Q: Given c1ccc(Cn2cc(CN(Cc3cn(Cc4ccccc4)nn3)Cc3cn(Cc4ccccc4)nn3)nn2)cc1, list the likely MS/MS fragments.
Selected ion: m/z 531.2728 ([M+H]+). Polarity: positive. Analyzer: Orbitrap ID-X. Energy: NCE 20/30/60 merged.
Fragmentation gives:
strong [> 30 %]: 91.0543	144.0810 | medium [5–30 %]: 104.0497	115.0546	117.0701	143.0735	173.1076	189.1136	212.1187	344.1873	360.1936	531.2719 | weak [≤ 5 %]: 65.0387	116.0625	197.1077	332.1876	503.2661
